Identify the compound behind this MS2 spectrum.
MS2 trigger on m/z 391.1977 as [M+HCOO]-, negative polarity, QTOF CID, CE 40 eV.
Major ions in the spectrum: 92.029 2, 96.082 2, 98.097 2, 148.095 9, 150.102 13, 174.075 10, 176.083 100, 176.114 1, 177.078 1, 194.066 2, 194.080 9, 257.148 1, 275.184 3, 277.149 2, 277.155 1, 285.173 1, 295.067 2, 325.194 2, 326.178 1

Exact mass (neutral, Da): 346.1980. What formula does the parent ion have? C17H26F3N4O3-. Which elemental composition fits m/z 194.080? C8H11F3NO-. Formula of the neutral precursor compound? C16H25F3N4O. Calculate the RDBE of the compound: 5. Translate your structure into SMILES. CC(C)(C)CC(NC(=O)N1CCCCC1c1cn[nH]c1)C(F)(F)F.
